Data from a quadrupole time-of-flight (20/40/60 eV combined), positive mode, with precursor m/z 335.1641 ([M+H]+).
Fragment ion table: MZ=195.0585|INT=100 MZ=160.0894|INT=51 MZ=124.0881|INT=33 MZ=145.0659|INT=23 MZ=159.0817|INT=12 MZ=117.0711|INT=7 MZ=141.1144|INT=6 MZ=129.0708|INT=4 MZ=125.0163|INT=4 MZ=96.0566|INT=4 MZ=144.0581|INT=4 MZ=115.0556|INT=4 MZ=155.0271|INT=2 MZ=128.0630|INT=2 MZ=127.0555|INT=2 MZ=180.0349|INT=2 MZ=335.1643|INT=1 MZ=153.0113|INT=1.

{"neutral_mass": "334.1560", "precursor_ion": "C17H24ClN4O+", "fragments": "195.0585 C11H12ClO+, 145.0659 C10H9O+, 124.0881 C6H10N3+", "diagnostic_ions": "125.0163 = chlorobenzyl", "formula": "C17H23ClN4O", "rdbe": "8", "groups": "methoxy, secondary amine, benzene ring, aryl chloride", "smiles": "CCn1nc(C)c(CNC2CCCc3c(OC)ccc(Cl)c32)n1"}
